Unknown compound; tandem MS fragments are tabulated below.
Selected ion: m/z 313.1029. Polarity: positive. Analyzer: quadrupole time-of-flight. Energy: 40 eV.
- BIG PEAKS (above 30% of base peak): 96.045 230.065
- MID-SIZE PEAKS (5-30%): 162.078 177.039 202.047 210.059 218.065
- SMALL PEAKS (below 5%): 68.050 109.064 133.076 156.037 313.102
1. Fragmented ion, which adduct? [M+H]+
2. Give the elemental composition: C12H11F3N6O
3. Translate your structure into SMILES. c1(C)cc(NCc2nocc2C)n2nc(C(F)(F)F)nc2n1
